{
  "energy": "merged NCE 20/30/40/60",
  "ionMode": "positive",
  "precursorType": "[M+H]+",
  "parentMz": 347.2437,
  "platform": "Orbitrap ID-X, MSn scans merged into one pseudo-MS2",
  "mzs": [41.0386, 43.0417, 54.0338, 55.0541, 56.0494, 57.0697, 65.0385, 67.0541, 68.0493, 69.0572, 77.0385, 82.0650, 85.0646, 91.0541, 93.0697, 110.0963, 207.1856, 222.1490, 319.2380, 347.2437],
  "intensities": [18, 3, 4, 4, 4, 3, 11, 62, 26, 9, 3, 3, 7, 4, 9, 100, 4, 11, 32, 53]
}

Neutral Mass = 346.2369
Candidate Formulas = C19H38OS2 (0.0 ppm), C9H28F2N10O2 (-0.2 ppm), C19H30N4O2 (-1.3 ppm), C14H30F4N4O (+2.5 ppm), C12H30N10S (-3.3 ppm); 9 CHNOPSFCl formulas within 5 ppm
Formula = C19H30N4O2
Fragments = 222.1490 C13H20NO2+; 110.0963 C7H12N+; 93.0697 C7H9+; 69.0572 C4H7N+; 68.0493 C4H6N+; 67.0541 C5H7+; 65.0385 C5H5+; 41.0386 C3H5+
Smiles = CC(C)(C)c1cn(C2CC3CCC(C2)N3C(=O)C2CCOCC2)nn1
